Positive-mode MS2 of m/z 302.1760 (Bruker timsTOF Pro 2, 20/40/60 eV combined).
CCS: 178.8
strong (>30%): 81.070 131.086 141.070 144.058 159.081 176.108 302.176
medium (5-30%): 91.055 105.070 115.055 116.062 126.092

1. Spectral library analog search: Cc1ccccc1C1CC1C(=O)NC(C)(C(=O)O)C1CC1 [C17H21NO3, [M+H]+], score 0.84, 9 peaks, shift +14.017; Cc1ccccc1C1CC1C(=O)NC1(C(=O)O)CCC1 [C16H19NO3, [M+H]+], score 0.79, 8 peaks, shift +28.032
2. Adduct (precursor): [M+H]+
3. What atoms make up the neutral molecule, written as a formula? C18H23NO3
4. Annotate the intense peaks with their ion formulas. 176.108 C11H14NO+; 159.081 C11H11O+; 144.058 C10H8O+; 141.070 C11H9+; 131.086 C10H11+
5. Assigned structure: Cc1ccccc1C1CC1C(=O)NC1CCC(C(=O)O)CC1
6. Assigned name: 4-[2-(2-methylphenyl)cyclopropaneamido]cyclohexane-1-carboxylic acid
